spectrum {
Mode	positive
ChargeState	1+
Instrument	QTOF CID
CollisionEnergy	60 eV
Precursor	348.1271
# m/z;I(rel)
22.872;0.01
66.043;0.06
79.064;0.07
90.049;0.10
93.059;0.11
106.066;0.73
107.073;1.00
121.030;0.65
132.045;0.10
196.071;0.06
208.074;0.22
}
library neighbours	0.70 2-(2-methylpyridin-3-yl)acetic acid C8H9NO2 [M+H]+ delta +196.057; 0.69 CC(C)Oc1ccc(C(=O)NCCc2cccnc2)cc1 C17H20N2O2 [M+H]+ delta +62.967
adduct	[M+H]+
formula	C18H21NO4S
rdbe	9
smiles	CC(C)(C)S(=O)(=O)Cc1cccc(NC(=O)c2ccccc2O)c1
